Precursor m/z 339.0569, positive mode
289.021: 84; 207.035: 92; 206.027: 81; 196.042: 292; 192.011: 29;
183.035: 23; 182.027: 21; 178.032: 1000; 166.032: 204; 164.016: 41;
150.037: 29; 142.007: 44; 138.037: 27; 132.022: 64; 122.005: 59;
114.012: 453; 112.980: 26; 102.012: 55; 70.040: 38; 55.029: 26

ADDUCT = [M+H]+
NEUTRAL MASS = 338.0507
FORMULA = C13H14N4O3S2
SMILES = COC(=O)c1c(NC(=O)CSc2ncn[nH]2)sc2c1CCC2
INSTRUMENT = Orbitrap ID-X
COLLISION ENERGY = NCE 60%
